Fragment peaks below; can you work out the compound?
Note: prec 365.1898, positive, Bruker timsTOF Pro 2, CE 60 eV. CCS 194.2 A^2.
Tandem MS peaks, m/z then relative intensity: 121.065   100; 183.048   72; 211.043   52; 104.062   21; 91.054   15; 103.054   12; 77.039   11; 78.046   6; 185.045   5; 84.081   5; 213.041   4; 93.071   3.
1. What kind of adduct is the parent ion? [M+H]+
2. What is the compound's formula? C19H28N2O3S
3. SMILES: C1(C2CCCCN2C(=O)c2cc(S(C)(=O)=O)cc(C)c2C)CCNC1
